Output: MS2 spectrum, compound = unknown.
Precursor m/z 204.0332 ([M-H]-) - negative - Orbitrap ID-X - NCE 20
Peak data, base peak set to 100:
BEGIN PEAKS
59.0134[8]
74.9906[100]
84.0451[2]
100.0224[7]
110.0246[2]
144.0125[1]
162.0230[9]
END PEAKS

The [M-H]- assignment implies a neutral mass of 204.0332 + 1.0073 = 205.0405 Da.
5 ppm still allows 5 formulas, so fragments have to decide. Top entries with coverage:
C7H11NO4S -2.0 ppm, 100%
C8H4FN5O +2.4 ppm, 8%
C5H5F2N5O2 -3.2 ppm, 16%
C8H12FNS2 +4.7 ppm, 5%
The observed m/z 74.9906 matches C2H3OS-, which is contained in C7H11NO4S and absent from C5H5F2N5O2.
Most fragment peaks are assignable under C7H11NO4S, so it is kept (-2.0 ppm, RDBE 3).
Interpreting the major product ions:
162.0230 C5H8NO3S-, loss of ketene (C2H2O)
100.0224 C4H6NS-, loss of C3H4O4
74.9906 C2H3OS-, loss of C5H7NO3
59.0134 C2H3O2-, loss of C5H7NO2S; acetate or sugar cross-ring ion
Fragment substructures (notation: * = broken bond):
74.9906 *SC(C)=O
59.0134 *C(*)C(=O)O
The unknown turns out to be Dacisteine; its formula is C7H11NO4S and its SMILES is CC(=O)NC(CSC(C)=O)C(=O)O.
Molecule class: Organic acids and derivatives > Carboxylic acids and derivatives > Amino acids, peptides, and analogues
